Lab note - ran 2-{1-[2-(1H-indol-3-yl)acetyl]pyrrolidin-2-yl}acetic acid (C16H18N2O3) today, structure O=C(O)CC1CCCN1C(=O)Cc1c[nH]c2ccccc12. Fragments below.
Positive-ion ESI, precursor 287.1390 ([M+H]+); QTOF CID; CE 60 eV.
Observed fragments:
• 70.0648,62
• 103.0540,248
• 128.0499,41
• 130.0657,1000
• 144.0444,20
